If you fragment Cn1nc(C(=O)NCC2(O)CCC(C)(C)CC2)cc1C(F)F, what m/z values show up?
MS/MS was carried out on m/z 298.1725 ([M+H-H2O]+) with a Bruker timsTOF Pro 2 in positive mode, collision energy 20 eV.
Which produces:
s (30-100%): 159.0378 [C6H5F2N2O+],176.0641 [C6H8F2N3O+],123.1173 [C9H15+],298.1736 [C15H22F2N3O+]. m (5-30%): 188.0643 [C7H8F2N3O+],81.0701 [C6H9+]. w (0-5%): 79.0553.
